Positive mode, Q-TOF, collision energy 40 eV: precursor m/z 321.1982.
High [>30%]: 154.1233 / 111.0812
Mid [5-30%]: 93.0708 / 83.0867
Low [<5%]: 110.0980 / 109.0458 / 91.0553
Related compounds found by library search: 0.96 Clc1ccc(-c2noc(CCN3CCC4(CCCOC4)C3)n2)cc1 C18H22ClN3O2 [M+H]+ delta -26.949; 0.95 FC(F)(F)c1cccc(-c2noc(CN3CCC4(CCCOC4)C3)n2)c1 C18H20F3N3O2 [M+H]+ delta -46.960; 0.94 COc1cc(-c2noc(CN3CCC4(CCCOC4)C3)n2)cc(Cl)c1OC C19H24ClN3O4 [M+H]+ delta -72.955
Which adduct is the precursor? [M+H]+
What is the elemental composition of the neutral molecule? C18H25FN2O2
Ion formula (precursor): C18H26FN2O2+
Note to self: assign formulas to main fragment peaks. 154.1233 C9H16NO+, 111.0812 C7H11O+, 109.0458 C7H6F+, 83.0867 C6H11+
Identify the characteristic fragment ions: 109.0458 = fluorobenzyl
functional_groups: amide, tertiary amine, benzene ring, pyrrolidine, aryl fluoride
Top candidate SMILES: CN(Cc1ccc(F)cc1)C(=O)CN1CCC2(CCCOC2)C1
